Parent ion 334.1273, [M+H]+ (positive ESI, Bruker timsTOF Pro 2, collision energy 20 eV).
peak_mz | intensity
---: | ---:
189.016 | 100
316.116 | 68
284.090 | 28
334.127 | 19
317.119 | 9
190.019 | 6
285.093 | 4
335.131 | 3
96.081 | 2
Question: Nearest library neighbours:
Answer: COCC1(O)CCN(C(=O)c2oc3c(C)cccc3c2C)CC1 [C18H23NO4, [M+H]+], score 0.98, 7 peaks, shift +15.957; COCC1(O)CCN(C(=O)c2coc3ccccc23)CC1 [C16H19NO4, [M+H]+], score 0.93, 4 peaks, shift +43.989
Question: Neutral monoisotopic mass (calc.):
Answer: 333.1188
Question: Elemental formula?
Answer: C15H18F3NO4
Question: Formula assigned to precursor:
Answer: C15H19F3NO4+
Question: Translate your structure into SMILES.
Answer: COCC1(O)CCN(C(=O)c2ccc(OC(F)F)cc2F)CC1
